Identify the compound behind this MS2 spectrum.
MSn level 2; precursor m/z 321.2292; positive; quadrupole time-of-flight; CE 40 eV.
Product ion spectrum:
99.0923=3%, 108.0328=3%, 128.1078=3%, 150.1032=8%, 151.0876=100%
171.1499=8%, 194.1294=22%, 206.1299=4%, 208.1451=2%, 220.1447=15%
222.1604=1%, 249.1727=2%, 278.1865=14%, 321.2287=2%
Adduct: [M+H]+
Formula: C17H28N4O2
Smiles: CC(C)Cc1cc(C(=O)N2CCN(CC3CCOC3)CC2)[nH]n1
